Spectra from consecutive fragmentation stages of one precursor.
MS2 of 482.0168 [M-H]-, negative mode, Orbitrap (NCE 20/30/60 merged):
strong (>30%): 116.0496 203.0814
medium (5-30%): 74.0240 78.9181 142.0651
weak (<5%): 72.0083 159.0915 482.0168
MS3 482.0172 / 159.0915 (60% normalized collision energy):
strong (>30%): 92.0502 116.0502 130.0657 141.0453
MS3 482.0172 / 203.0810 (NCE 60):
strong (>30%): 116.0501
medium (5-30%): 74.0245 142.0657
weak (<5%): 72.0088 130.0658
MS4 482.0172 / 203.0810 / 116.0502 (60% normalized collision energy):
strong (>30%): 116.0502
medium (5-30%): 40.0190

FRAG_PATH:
C22H17BrN3O3S-, minus C12H6BrNO3S gives C10H11N2-
C22H17BrN3O3S-, minus C11H6BrNOS gives C11H11N2O2-, minus C3H5NO2 gives C8H6N-
FORMULA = C22H18BrN3O3S
SMILES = O=C(Cc1csc(-c2cccc(Br)c2)n1)NC(Cc1c[nH]c2ccccc12)C(=O)O
